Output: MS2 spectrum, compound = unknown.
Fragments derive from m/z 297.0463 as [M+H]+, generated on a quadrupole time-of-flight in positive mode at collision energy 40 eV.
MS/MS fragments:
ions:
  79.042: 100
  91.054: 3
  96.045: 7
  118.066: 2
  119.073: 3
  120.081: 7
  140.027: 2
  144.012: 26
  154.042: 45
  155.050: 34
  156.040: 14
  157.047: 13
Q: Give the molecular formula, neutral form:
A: C13H13ClN2O2S
Q: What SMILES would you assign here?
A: Cc1ccc(N(C)S(=O)(=O)c2cccnc2)cc1Cl
Q: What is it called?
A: N-(3-chloro-4-methylphenyl)-N-methylpyridine-3-sulfonamide
